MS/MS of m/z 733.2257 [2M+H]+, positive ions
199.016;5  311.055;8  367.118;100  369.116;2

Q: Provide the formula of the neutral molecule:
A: C16H19ClN4O4
Q: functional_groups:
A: carboxylic acid; amide; methoxy; benzene ring; aryl chloride
Q: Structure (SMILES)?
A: COc1ccc(C(NC(=O)c2ncn(C(C)(C)C)n2)C(=O)O)cc1Cl
Q: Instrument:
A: Bruker timsTOF Pro 2
Q: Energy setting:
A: 20 eV
Q: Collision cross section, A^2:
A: 277.7
